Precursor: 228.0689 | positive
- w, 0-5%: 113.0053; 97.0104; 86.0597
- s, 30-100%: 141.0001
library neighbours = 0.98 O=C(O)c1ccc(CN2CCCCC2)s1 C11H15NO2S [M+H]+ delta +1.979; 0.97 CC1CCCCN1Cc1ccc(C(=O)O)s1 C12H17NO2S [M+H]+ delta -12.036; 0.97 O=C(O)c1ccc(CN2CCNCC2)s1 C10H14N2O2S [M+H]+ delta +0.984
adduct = [M+H]+
neutral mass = 227.0616
formula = C10H13NO3S
fragments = 141.0001 C6H5O2S+; 113.0053 C5H5OS+
neutral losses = C4H9NO (morpholine) to 141.0001
groups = carboxylic acid; tertiary amine; morpholine; thiophene
smiles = O=C(O)c1ccc(CN2CCOCC2)s1
instrument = Orbitrap ID-X
collision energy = NCE 30%
